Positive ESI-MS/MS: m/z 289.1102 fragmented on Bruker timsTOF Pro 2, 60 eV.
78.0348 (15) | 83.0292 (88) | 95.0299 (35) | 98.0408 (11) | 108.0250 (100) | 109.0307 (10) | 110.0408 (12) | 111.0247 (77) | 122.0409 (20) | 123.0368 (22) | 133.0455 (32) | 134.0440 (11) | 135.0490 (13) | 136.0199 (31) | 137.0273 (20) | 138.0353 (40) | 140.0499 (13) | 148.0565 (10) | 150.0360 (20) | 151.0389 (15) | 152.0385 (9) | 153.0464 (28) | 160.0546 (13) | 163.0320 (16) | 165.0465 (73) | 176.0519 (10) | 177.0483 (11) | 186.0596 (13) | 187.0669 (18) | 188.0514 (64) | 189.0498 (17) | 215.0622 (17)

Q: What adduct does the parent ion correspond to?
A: [M+H]+
Q: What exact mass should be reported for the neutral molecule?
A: 288.1023
Q: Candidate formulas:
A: C11H22F2O2S2 (0.0 ppm), C14H13FN4O2 (+2.3 ppm), C9H19F2N2O4P (-7.4 ppm), C7H18F2N6S2 (+9.3 ppm), C11H17FN4O2S (-9.4 ppm); 38 CHNOPSFCl formulas within 10 ppm
Q: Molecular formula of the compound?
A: C14H13FN4O2
Q: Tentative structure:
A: Cc1noc(C2CCN(c3nc4cc(F)ccc4o3)C2)n1
Q: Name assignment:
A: 5-fluoro-2-[3-(3-methyl-1,2,4-oxadiazol-5-yl)pyrrolidin-1-yl]-1,3-benzoxazole
